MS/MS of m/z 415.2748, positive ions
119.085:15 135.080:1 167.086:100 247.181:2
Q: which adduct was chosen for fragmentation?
[M+H]+
What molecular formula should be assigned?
C28H34N2O
Compound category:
Benzene and substituted derivatives / Diphenylmethanes
Which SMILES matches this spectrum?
c1ccc(C(OCCN2CCN(CCCc3ccccc3)CC2)c2ccccc2)cc1
Instrument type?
Orbitrap ID-X
Energy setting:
30% (normalized)
